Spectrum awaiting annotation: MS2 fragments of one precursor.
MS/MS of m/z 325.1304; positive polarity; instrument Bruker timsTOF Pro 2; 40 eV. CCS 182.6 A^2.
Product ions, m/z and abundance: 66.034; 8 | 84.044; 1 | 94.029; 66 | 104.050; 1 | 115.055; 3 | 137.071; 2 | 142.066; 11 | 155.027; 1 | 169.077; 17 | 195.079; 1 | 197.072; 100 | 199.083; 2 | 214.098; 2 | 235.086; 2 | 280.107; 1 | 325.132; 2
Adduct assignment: [M+H]+. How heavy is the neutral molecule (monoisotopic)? 324.1222. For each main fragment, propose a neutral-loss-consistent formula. 197.072 C12H9N2O+; 169.077 C11H9N2+; 94.029 C5H4NO+. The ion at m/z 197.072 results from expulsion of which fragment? C5H8N2O2. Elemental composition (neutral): C17H16N4O3. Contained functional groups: amide; imide; benzene ring; pyrimidine. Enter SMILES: n1cc(C(=O)NC2CCC(=O)NC2=O)c(C)nc1-c1ccccc1.
